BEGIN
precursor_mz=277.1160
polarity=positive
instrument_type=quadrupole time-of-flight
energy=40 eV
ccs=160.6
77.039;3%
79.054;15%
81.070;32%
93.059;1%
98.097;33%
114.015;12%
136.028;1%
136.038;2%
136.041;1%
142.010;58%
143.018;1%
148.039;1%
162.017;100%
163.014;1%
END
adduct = [M+H]+
neutral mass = 276.1086
formula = C12H15F3N2O2
fragments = 162.017 C6H3F3NO+; 142.010 C6H2F2NO+; 98.097 C6H12N+; 81.070 C6H9+; 79.054 C6H7+
smiles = O=C(NCC1CCCC1O)c1ccc(C(F)(F)F)[nH]1
name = N-{[(1R,2S)-2-hydroxycyclopentyl]methyl}-5-(trifluoromethyl)-1H-pyrrole-2-carboxamide
